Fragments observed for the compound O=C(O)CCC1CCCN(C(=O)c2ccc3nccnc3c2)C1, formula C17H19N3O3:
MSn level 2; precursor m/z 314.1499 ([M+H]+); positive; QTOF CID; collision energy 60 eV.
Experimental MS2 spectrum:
strong (>30%): 129.046 [C8H5N2+] 102.035
medium (5-30%): 157.043 147.057
weak (<5%): 131.061 [C8H7N2+] 130.041
Collision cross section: 171.8
